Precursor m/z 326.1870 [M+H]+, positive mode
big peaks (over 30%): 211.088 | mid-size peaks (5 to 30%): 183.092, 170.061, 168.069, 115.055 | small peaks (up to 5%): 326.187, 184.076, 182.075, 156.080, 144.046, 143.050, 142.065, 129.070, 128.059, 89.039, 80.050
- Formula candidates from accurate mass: C13H29Cl2N5 (-0.9 ppm), C19H23N3O2 (+2.1 ppm), C16H27ClF3N (+4.0 ppm), C14H29FNO4P (-6.5 ppm); 27 CHNOPSFCl formulas within 10 ppm
- Which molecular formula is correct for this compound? C19H23N3O2
- How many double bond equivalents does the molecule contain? 10
- Predicted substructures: methoxy; tertiary amine; benzene ring; furan; pyrazole
- Assigned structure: COC1CC(N(C)Cc2cn(C)nc2-c2cc3ccccc3o2)C1
- MS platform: Bruker timsTOF Pro 2
- Energy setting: 20/40/60 eV combined
- CCS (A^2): 174.9
